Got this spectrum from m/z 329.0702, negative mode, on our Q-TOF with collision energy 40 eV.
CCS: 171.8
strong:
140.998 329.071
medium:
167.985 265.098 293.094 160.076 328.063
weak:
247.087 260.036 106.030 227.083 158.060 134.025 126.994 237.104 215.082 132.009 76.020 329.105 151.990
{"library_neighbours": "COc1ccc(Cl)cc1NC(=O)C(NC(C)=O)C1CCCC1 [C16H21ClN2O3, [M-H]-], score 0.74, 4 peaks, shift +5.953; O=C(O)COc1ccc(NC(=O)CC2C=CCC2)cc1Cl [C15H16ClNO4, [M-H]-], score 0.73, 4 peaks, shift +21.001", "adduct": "[M-H]-", "formula": "C17H15ClN2O3", "neutral_losses": "ClH (hydrogen chloride) to 293.094", "smiles": "O=C(Nc1ccc(O)c(Cl)c1)c1cccc(N2CCCC2=O)c1"}
